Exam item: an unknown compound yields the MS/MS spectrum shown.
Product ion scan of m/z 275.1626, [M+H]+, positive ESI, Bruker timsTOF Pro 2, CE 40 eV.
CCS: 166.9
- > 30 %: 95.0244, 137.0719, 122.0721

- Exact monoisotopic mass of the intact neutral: 274.1542
- Molecular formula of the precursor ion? C13H19N6O+
- Main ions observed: 137.0719 C7H9N2O+; 122.0721 C6H8N3+; 95.0244 C4H3N2O+
- m/z 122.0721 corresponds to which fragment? C6H8N3+
- Proposed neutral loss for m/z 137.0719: C6H10N4
- Assigned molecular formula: C13H18N6O
- Number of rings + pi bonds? 8
- Functional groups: amide, pyrazole
- Candidate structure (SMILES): c1nc2n(n1)CCCC2NC(=O)c1ccnn1CCC
